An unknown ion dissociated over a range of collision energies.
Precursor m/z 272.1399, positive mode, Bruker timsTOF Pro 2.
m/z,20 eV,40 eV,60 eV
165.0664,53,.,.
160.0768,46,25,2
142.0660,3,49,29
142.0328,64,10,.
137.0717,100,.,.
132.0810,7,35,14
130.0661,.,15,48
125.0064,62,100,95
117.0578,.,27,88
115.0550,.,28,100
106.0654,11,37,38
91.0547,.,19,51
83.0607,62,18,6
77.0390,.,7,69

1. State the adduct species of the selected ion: [M+H-CH3OH]+
2. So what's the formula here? C16H21N3O3
3. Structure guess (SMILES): CCCc1noc(CCC(=O)Nc2cccc(COC)c2)n1
